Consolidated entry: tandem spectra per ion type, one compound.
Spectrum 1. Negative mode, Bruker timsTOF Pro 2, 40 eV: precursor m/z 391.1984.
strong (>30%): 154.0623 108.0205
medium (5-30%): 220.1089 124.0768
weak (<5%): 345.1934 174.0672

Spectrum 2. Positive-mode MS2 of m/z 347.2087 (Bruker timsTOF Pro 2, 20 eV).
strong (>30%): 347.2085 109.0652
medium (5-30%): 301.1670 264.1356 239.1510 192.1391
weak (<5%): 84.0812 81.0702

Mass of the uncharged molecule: 346.2002 from 391.1984 as [M+HCOO]-; 346.2014 from 347.2087 as [M+H]+.
formula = C18H26N4O3
fragments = from the [M+H]+ precursor, 301.1670 C16H21N4O2+; 239.1510 C11H19N4O2+; 192.1391 C12H18NO+; 109.0652 C7H9O+; 81.0702 C6H9+
smiles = O=C(OCC)c1c[nH]n(C2CCN(C(=O)C3=CCCCC3)CC2)c1=N
